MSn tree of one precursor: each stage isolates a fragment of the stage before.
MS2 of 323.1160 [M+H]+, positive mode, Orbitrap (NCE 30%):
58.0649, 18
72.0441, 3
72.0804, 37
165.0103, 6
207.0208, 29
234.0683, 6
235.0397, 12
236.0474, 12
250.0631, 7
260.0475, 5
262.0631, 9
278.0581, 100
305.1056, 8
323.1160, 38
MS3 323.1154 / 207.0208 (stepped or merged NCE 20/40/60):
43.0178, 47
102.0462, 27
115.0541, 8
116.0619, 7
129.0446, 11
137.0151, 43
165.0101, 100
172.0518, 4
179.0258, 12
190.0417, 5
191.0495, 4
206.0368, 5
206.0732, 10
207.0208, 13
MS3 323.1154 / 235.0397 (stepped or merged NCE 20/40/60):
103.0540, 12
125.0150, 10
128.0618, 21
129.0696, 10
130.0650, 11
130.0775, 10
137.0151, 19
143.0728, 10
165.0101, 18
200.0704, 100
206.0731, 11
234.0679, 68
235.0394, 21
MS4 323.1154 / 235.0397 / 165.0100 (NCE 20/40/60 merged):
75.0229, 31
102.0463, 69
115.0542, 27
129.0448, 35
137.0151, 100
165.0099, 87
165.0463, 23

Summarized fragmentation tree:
C16H20ClN2O3+, minus C5H12N2O gives C11H8ClO2+
FORMULA: C16H19ClN2O3
SMILES: CC(=O)C1=C(O)C(=O)N(CCN(C)C)C1c1ccc(Cl)cc1
NAME: 4-Acetyl-5-(4-chloro-phenyl)-1-(2-dimethylamino-ethyl)-3-hydroxy-1,5-dihydro-pyrrol-2-one
